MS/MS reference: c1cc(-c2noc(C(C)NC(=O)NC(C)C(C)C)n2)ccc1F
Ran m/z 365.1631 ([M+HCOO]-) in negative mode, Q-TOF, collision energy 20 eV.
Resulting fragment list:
strong (>30%): 319.1558 [C16H20FN4O2-] 85.0425 [C3H5N2O-]
medium (5-30%): 155.1187 [C8H15N2O-]
Collision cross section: 192.9
